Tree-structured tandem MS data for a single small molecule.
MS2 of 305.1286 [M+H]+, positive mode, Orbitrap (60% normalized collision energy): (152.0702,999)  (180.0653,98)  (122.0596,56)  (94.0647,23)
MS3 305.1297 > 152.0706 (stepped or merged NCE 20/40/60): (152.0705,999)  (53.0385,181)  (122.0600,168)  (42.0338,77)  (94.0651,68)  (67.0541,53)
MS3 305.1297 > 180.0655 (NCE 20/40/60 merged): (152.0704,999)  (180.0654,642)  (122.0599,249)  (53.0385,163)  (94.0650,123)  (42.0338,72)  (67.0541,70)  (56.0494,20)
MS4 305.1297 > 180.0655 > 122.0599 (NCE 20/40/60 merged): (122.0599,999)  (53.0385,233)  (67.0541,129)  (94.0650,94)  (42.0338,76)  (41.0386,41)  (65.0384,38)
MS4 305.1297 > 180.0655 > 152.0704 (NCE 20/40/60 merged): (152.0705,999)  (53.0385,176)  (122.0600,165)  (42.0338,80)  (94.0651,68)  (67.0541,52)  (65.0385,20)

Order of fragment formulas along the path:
C16H18FN2O3+ -(C8H8FNO)-> C8H10NO2+
C16H18FN2O3+ -(C7H8FN)-> C9H10NO3+ -(C2H2O2)-> C7H8NO+
C16H18FN2O3+ -(C7H8FN)-> C9H10NO3+ -(CO)-> C8H10NO2+
Q: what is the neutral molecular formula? C16H17FN2O3. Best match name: 2-((1,2-dimethyl-4-oxo-1,4-dihydropyridin-3-yl)oxy)-N-(2-fluorobenzyl)acetamide. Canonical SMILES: Cc1c(OCC(=O)NCc2ccccc2F)c(=O)ccn1C.
